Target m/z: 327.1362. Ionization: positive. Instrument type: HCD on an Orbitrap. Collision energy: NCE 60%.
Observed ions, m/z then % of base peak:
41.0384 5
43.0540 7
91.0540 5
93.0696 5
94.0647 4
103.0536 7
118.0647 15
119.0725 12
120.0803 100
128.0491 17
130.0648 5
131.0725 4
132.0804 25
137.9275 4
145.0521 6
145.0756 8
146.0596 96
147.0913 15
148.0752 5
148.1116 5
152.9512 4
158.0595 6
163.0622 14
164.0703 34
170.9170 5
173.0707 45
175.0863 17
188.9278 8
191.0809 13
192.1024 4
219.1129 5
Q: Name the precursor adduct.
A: [M+H]+
Q: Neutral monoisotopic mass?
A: 326.1300
Q: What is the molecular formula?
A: C15H22N2O4S
Q: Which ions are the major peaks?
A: 173.0707 C10H9N2O+; 164.0703 C9H10NO2+; 146.0596 C9H8NO+; 132.0804 C9H10N+; 120.0803 C8H10N+
Q: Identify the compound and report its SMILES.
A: CCCS(=O)(=O)N1CCc2ccc(NC(=O)OCC)cc2C1
